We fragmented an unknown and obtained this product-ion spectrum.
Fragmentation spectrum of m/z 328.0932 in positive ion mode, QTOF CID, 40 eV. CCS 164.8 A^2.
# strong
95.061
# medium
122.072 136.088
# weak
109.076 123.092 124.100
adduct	[M+H]+
formula	C14H15F2N3O2S
name	N-cyclopropyl-2,5-difluoro-N-[(1-methyl-1H-imidazol-2-yl)methyl]benzene-1-sulfonamide
smiles	Cn1ccnc1CN(C1CC1)S(=O)(=O)c1cc(F)ccc1F
